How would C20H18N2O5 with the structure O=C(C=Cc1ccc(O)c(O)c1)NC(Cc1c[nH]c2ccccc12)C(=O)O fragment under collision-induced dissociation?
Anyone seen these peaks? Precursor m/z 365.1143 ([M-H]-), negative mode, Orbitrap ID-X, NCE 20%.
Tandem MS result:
LARGE (over 30%):
135.045 [C8H7O2-],229.061 [C12H9N2O3-]
MEDIUM (5 to 30%):
100.003 [C3H2NO3-],161.024 [C9H5O3-],186.055 [C11H8NO2-],365.114 [C20H17N2O5-]
